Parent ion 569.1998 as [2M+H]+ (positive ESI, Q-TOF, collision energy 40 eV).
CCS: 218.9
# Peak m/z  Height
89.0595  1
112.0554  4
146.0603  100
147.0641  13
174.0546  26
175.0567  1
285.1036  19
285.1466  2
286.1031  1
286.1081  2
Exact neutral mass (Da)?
284.0961
Formula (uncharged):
C16H13FN2O2
Which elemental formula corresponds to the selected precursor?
C32H27F2N4O4+
IHD?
11
Structure, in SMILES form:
O=C1CC(C(=O)Nc2ccccc2F)c2ccccc2N1
